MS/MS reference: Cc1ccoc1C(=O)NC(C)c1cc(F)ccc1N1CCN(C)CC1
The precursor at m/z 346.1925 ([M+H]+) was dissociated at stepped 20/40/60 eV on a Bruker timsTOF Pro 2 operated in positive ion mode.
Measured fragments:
high (> 30 %)	221.146 [C13H18FN2+]	346.193 [C19H25FN3O2+]	178.103 [C11H13FN+]
mid (5–30 %)	109.031	206.122 [C12H15FN2+]	162.072 [C10H9FN+]	195.130 [C11H16FN2+]	148.057 [C9H7FN+]	152.071 [C8H10NO2+]	150.072 [C9H9FN+]	163.079 [C10H10FN+]	149.064 [C9H8FN+]	136.057 [C8H7FN+]
low (≤ 5 %)	135.049 [C8H6FN+]	164.087 [C10H11FN+]	70.066 [C4H8N+]	192.107 [C11H13FN2+]
CCS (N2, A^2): 180.4
